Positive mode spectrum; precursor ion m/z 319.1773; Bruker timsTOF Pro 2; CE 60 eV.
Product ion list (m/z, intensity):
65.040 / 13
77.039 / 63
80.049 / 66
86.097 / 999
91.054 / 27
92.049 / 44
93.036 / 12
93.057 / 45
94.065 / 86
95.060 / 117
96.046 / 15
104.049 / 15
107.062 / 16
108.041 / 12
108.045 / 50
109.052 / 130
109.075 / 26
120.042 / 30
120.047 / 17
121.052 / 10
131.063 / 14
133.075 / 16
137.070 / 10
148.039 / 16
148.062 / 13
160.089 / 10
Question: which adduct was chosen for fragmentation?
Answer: [M+H]+
Question: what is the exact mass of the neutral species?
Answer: 318.1692
Question: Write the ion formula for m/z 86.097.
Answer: C5H12N+
Question: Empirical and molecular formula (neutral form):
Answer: C16H22N4O3
Question: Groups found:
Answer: amide; tertiary amine; benzene ring
Question: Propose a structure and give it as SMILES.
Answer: Cc1noc(COc2ccc(NC(=O)CN(C)C(C)C)cc2)n1
